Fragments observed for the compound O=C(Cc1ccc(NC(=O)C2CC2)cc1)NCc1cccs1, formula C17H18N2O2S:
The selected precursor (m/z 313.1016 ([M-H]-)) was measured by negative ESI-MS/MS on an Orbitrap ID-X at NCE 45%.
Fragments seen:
minor (<5%) at m/z 122.0613 [C7H8NO-] 206.0832 245.0763 [C13H13N2OS-].
intermediate (5-30%) at m/z 41.9982 [CNO-] 70.0296 [C3H4NO-] 82.9959 [C4H3S-] 112.0227 [C5H6NS-] 132.0455 [C8H6NO-] 163.0635 [C9H9NO2-] 173.0849 [C11H11NO-] 188.0721 [C11H10NO2-] 313.1025 [C17H17N2O2S-].
dominant (>30%) at m/z 174.0926 [C11H12NO-].
